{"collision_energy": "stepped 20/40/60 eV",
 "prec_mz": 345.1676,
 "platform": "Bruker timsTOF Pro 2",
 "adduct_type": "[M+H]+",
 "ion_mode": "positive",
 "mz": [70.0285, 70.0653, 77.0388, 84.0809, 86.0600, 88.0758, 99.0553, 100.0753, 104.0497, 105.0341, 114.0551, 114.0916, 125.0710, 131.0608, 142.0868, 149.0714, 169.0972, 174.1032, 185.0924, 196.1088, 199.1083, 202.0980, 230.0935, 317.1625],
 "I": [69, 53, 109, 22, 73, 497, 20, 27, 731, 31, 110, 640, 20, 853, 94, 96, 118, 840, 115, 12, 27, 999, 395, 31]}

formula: C16H20N6O3
smiles: CC(NC(=O)Cn1nnc(-c2ccccc2)n1)C(=O)N1CCOCC1
